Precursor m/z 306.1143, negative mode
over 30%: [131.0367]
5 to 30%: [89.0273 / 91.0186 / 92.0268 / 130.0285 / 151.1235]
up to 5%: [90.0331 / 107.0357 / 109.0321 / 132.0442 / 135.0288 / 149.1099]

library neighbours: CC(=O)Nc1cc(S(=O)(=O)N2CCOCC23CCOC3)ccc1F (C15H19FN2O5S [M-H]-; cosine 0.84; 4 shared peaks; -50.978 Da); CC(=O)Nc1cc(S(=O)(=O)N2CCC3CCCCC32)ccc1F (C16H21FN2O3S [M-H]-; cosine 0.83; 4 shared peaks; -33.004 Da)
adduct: [M-H]-
candidate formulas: C16H18FNO4 (-1.3 ppm), C7H20F2N5O4P (-1.7 ppm), C11H21F4NO2S (-4.4 ppm); 36 CHNOPSFCl formulas within 10 ppm
formula: C16H18FNO4
fragments: 130.0285 C8H4NO-; 92.0268 C6H4O-; 91.0186 C6H3O-; 90.0331 C6H4N-; 89.0273 C6H3N-
groups: ester; amide; benzene ring; aryl fluoride
name: 1-(oxolan-3-yl)cyclopropyl 3-acetamido-4-fluorobenzoate
smiles: CC(=O)Nc1cc(C(=O)OC2(C3CCOC3)CC2)ccc1F
instrument: Bruker timsTOF Pro 2
collision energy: 60 eV
ccs: 176.5
